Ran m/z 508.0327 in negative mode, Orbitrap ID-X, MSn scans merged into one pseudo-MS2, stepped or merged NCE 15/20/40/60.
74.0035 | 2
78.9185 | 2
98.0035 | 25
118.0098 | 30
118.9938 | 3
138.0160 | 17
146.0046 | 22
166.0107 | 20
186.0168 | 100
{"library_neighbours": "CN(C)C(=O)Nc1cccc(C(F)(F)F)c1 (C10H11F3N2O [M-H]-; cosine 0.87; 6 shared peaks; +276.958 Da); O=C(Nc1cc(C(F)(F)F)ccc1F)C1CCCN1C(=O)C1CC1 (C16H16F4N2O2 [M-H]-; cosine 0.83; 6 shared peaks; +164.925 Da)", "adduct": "[M+Cl]-", "formula": "C20H13F6N3O2S", "fragments": "186.0168 C8H3F3NO-, 146.0046 C8HFNO-, 98.0035 C7N-", "class": "Benzoic acids and derivatives", "smiles": "CC(C#N)(COc1cc(C#N)ccc1C(F)(F)F)NC(=O)c1ccc(SC(F)(F)F)cc1", "name": "Monepantel"}
